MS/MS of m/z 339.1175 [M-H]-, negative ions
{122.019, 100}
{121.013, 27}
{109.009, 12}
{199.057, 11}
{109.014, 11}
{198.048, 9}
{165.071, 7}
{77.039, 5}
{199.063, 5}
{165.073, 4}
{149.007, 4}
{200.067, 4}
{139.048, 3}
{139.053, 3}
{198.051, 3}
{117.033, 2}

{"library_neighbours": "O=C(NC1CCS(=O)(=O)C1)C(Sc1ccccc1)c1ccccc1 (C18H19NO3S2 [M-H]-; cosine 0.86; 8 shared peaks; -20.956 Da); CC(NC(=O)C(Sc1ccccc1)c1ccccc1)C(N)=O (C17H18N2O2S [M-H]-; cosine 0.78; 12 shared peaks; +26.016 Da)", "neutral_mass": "340.1245", "formula": "C19H20N2O2S", "precursor_ion": "C19H19N2O2S-", "groups": "amide; thioether; benzene ring", "smiles": "O=C(CNC(=O)C(Sc1ccccc1)c1ccccc1)NC1CC1", "instrument": "Bruker timsTOF Pro 2", "collision_energy": "60 eV", "ccs": "184.7"}
